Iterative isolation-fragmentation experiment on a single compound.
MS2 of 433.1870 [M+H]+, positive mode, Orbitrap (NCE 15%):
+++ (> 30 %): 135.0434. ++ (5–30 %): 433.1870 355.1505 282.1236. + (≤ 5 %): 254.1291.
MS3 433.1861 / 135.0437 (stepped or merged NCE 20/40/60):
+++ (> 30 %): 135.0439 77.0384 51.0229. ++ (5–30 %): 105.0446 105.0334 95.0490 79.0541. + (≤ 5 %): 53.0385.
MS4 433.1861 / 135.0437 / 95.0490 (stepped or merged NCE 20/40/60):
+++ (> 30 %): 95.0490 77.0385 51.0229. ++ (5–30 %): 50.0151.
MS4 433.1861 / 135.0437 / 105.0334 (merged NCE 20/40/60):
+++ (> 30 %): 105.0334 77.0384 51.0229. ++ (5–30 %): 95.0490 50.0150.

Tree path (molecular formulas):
C24H25N4O4+, minus C16H18N4O2 gives C8H7O2+, minus C2O gives C6H7O+
C24H25N4O4+, minus C16H18N4O2 gives C8H7O2+, minus CH2O gives C7H5O+
Question: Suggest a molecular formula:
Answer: C24H24N4O4
Question: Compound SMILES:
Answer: CC(C)Cc1nnc(-c2cc3ccccc3n2CC(=O)NCc2ccc3c(c2)OCO3)o1
